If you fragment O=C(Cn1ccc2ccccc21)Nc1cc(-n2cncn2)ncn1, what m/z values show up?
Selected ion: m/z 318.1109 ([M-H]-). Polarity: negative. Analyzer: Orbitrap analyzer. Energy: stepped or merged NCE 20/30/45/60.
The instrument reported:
peak 65.014 / 8; peak 68.025 / 3 <C2H2N3->; peak 134.047 / 31; peak 156.045 / 6 <C10H6NO->; peak 161.057 / 100 <C6H5N6->; peak 318.110 / 64 <C16H12N7O->
